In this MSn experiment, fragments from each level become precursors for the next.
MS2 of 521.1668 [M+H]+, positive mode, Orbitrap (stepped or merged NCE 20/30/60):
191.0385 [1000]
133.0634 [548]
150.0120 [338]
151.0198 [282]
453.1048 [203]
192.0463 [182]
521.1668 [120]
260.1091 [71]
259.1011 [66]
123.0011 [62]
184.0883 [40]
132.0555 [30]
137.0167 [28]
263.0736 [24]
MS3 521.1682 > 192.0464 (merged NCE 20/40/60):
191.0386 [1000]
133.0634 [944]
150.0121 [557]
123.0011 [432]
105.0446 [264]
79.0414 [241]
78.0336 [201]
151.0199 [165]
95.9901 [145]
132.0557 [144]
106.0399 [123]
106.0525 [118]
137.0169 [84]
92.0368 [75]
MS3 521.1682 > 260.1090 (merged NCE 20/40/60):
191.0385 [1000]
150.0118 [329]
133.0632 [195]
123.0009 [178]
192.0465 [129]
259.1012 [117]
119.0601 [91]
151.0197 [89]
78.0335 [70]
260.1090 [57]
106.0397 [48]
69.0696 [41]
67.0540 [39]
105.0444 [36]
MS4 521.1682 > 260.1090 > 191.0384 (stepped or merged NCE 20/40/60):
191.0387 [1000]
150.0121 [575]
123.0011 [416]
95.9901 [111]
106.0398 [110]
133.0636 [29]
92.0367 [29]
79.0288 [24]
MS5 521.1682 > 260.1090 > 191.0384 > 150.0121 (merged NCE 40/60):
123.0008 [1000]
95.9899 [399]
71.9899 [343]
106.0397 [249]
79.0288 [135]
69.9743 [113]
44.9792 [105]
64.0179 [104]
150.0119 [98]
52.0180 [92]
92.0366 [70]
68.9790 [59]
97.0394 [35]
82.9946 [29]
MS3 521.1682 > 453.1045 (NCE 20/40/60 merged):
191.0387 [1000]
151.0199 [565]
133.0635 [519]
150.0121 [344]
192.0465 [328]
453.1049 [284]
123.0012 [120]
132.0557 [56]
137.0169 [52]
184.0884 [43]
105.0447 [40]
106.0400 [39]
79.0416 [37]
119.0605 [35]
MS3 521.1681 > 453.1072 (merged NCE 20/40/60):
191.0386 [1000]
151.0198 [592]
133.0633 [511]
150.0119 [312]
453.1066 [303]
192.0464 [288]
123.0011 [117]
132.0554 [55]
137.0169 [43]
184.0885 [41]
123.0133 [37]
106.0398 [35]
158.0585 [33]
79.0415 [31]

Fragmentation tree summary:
C27H29N4O3S2+ -(C19H21O3S)-> C8H8N4S+
C27H29N4O3S2+ -(C5H8)-> C22H21N4O3S2+
Question: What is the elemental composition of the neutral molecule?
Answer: C27H28N4O3S2
Question: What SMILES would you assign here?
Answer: Cc1cc(OCc2nnc(SC3CCCC3)n2-c2cccnc2)ccc1-c1ccc(S(C)(=O)=O)cc1
